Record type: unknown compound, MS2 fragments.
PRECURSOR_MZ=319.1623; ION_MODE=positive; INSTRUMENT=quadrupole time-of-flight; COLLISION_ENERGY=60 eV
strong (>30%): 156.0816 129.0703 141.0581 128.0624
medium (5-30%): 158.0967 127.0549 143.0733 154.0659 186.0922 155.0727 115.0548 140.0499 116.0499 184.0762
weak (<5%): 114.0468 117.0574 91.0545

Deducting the [M+H]+ adduct from the precursor gives 319.1623 - 1.0073 = 318.1550 Da.
Within 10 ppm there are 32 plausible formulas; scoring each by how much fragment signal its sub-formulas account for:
C13H18N8O2 -0.8 ppm, 100%
C18H20F2N2O +2.1 ppm, 100%
C17H22N2O4 -9.2 ppm, 100%
Fragment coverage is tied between C18H20F2N2O and C13H18N8O2; the assignment is C18H20F2N2O (+2.1 ppm, RDBE 9).
Subformula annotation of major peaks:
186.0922 C12H12NO+, loss of C6H9F2N
158.0967 C11H12N+, loss of C7H9F2NO
155.0727 C11H9N+, loss of C7H12F2NO
143.0733 C10H9N+, loss of C8H12F2NO
141.0581 C7H8FNO+, loss of C11H13FN
140.0499 C10H6N+, loss of C8H15F2NO
127.0549 C7H8FO+, loss of C11H13FN2
Here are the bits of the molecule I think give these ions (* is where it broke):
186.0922 *C(=O)c1cc2ccc(C)cc2nc1C
158.0967 *c1cc2ccc(C)cc2nc1C
155.0727 *c1cc2ccc(C)cc2nc1C
Record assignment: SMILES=Cc1ccc2cc(C(=O)N3CCC(F)(F)C(C)C3)c(C)nc2c1; formula=C18H20F2N2O
